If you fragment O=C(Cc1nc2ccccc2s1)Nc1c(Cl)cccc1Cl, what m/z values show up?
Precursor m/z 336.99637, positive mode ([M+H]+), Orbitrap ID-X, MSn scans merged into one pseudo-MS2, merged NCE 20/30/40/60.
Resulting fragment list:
44.97933 53
51.02287 2
68.97921 3
77.03845 5
81.98704 2
95.04901 3
104.04934 12
108.00274 20
121.01056 4
148.02136 100
161.98705 2
176.01645 20
194.02681 7
336.99575 28
